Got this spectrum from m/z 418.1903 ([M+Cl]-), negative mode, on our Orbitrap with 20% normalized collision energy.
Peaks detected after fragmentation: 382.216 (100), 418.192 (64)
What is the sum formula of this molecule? C22H29N3O3. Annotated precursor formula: C22H29ClN3O3-. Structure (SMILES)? O1CCN(C2(CNC(=O)Cn3ccc(=O)c4ccccc43)CCCCC2)CC1.
